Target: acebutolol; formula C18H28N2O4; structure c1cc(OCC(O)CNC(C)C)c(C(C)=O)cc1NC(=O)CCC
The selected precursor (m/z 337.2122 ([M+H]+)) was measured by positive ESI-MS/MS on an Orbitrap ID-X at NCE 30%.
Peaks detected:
tall (> 30 %):
116.1066, 72.0804
medium (5–30 %):
98.0961, 337.2122, 56.0492, 74.0597, 260.1276, 319.2016, 218.1174
short (≤ 5 %):
222.1123
